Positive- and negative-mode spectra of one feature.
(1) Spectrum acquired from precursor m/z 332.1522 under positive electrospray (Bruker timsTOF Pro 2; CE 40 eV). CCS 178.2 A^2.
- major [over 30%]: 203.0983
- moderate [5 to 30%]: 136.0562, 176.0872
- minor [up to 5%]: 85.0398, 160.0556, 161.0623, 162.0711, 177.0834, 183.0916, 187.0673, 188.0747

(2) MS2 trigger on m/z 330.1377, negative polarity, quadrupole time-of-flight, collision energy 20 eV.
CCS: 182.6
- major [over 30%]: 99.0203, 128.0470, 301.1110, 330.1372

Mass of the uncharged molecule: 331.1449 from 332.1522 as [M+H]+; 331.1450 from 330.1377 as [M-H]-.
formula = C16H18FN5O2
fragments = from the [M-H]- precursor, 301.1110 C15H14FN4O2-, 128.0470 C4H6N3O2-, 99.0203 C3H3N2O2-
smiles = Cc1c(C(C)NC(=O)C2CNC(=O)N2)cnn1-c1ccc(F)cc1
